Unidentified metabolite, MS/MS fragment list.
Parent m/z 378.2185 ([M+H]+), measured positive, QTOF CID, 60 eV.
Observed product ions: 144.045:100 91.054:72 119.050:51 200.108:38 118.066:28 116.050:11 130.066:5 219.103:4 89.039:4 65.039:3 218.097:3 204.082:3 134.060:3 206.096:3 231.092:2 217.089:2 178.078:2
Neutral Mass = 377.2103
Precursor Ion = C23H28N3O2+
Formula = C23H27N3O2
Rdbe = 12
Smiles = CCNC(=O)c1cccc(CNC(=O)c2cn(CC(C)C)c3ccccc23)c1
